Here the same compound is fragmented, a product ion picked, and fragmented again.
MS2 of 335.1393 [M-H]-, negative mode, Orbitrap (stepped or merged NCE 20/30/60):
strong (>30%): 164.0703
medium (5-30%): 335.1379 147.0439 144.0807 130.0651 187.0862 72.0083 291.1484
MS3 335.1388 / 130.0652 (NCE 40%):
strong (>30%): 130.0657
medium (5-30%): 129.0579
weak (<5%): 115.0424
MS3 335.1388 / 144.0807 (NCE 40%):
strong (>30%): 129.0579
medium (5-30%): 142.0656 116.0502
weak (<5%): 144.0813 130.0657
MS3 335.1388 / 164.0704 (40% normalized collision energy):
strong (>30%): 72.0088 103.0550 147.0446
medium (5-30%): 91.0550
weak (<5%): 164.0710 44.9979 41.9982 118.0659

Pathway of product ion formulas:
C20H19N2O3-, minus C11H11NO3 gives C9H8N-
Q: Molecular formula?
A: C20H20N2O3
Q: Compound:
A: EiM08-12773
Q: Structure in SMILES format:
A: Cc1cc2ccccc2n1CC(=O)NC(Cc1ccccc1)C(=O)O
